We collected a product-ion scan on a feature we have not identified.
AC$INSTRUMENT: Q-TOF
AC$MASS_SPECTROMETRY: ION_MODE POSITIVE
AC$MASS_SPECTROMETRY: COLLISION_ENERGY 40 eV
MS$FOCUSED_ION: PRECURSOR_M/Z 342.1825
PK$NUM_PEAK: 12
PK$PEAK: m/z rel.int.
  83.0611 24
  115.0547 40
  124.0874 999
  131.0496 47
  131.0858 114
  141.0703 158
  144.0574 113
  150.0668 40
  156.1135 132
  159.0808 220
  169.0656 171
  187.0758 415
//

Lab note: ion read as [M+H]+, so M = 342.1825 - 1.0073 = 341.1752 Da.
A 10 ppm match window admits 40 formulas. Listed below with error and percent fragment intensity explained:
C10H25FN7O3P +3.4 ppm, 93%
C19H23N3O3 +3.8 ppm, 99%
C13H24N7O2P +6.8 ppm, 92%
Formula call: C19H23N3O3 | +3.8 ppm | RDBE 10
Fragment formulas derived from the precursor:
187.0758 C12H11O2+, loss of C7H13N3O
169.0656 C12H9O+, loss of C7H15N3O2
159.0808 C11H11O+, loss of C8H13N3O2
156.1135 C7H14N3O+, loss of C12H10O2
141.0703 C11H9+, loss of C8H15N3O3
131.0858 C10H11+, loss of C9H13N3O3
124.0874 C6H10N3+, loss of C13H14O3
Spectrum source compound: COCCc1cc(NC(=O)C2CC23CCOc2ccccc23)n(C)n1, C19H23N3O3.
